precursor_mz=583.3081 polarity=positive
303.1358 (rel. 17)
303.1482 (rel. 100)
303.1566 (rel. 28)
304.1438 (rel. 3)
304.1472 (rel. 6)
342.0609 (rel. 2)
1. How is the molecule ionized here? [2M+Na]+
2. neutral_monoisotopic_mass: 280.1587
3. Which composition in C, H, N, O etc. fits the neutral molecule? C15H21FN2O2
4. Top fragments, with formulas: 303.1482 C15H21FN2NaO2+
5. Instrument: Bruker timsTOF Pro 2
6. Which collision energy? 60 eV
7. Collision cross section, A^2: 246.7
